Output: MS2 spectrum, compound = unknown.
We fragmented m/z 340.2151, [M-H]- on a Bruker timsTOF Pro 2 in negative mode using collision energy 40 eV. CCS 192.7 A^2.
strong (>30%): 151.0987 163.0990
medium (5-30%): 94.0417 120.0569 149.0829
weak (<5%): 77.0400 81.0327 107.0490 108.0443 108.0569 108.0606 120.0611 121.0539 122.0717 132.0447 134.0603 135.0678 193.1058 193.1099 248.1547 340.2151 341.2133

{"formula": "C19H27N5O", "smiles": "[nH]1cnnc1C1CCN(CC(=O)N(Cc2ccccc2)C(C)C)CC1"}
